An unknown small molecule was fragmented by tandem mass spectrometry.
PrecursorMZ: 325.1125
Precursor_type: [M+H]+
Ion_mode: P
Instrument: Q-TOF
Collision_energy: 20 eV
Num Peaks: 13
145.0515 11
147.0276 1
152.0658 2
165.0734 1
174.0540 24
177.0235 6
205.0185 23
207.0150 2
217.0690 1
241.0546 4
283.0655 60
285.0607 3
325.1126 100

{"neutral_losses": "C3H6 (propene) to 283.0655", "formula": "C17H16N4OS", "smiles": "CC(C)c1ccc(SCc2cc(O)n3ncc(C#N)c3n2)cc1"}
